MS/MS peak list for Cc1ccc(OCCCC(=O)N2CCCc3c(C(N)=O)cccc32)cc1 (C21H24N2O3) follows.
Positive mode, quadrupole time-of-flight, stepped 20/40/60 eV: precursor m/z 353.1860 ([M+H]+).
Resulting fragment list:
353.187:7 245.129:100 199.087:10 186.055:9 177.100:24 175.051:17 160.077:8 158.060:6 134.097:6 130.066:8 106.066:7
